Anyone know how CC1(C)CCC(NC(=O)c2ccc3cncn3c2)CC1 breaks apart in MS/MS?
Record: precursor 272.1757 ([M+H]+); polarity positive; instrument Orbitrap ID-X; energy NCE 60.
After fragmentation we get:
80.0494	114
92.0495	79
107.0603	999
110.0600	103
119.0604	62
126.1277	114
162.0662	301
